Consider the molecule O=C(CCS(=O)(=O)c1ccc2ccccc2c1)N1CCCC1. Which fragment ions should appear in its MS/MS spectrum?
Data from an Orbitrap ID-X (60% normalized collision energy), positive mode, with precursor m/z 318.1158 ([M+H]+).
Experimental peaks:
m/z 55.0176 <12.9%>  55.0540 <2.4%>  70.0648 <11.6%>  72.0804 <69.8%>  98.0596 <2.2%>  98.0960 <2.6%>  126.0910 <100.0%>  131.0489 <4.8%>  147.0261 <31.1%>  175.0213 <61.5%>.
